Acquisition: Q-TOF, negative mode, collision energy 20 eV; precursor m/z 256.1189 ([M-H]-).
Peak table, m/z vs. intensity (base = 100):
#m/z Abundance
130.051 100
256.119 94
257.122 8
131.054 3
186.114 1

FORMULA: C12H19NO5
SMILES: O=C(O)C1CN(C(=O)CCC2CCCO2)CCO1
NAME: 4-[3-(oxolan-2-yl)propanoyl]morpholine-2-carboxylic acid
